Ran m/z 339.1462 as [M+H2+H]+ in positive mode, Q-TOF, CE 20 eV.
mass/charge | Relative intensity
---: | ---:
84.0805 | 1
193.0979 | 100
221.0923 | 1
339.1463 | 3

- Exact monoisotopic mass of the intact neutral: 336.1241
- What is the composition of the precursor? C17H24ClN2O3+
- Identify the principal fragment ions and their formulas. 193.0979 C10H13N2O2+
- Can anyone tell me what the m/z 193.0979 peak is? C10H13N2O2+
- Loss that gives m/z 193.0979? C7H11ClO
- Neutral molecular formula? C17H21ClN2O3
- SMILES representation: O=C(c1ccccc1Cl)N1CCCC(C(=O)N2CCOCC2)C1
